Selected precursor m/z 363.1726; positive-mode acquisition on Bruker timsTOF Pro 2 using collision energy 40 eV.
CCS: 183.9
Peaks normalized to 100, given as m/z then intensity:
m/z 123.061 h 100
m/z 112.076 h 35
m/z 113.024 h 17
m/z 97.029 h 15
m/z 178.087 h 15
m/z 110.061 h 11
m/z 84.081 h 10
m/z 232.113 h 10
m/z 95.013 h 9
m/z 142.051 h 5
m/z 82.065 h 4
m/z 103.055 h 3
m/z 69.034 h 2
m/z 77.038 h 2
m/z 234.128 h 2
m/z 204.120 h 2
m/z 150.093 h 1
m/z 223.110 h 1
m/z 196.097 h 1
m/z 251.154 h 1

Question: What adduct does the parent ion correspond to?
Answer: [M+H]+
Question: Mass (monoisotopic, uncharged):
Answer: 362.1642
Question: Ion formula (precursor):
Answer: C19H24FN2O4+
Question: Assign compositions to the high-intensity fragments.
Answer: 123.061 C8H8F+, 112.076 C6H10NO+, 84.081 C5H10N+
Question: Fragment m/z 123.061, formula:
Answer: C8H8F+
Question: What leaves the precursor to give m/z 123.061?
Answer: C11H16N2O4
Question: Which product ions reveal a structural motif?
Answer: 84.081 = tetrahydropyridinium (piperidine type), 77.038 = phenyl
Question: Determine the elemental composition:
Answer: C19H23FN2O4
Question: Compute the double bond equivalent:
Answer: 9
Question: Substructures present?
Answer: carboxylic acid, amide, benzene ring, piperidine, aryl fluoride
Question: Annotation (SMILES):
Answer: c1c(CNC(=O)C2CCN(C(=O)C3(C(=O)O)CC3)CC2)ccc(C)c1F
